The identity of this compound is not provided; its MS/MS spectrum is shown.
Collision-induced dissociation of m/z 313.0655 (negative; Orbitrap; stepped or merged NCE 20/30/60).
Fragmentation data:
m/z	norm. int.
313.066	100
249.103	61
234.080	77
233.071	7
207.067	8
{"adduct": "[M-H]-", "neutral_mass": "314.0725", "precursor_ion": "C16H13N2O3S-", "formula": "C16H14N2O3S", "rdbe": "11", "groups": "methoxy; sulfonamide; benzene ring; pyridine", "smiles": "COc1ccc2cc(S(=O)(=O)Nc3ccccn3)ccc2c1"}
